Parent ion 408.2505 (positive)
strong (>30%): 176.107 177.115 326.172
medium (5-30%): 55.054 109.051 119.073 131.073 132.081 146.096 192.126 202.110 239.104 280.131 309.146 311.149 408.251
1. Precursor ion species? [M+H]+
2. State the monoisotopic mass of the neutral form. 407.2434
3. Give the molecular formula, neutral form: C22H29N7O
4. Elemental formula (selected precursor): C22H30N7O+
5. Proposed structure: Cc1cc(N2CCOCC2)ccc1Nc1nc(NC2CCCCC2)c2[nH]cnc2n1
6. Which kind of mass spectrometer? Orbitrap ID-X
7. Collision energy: NCE 60%
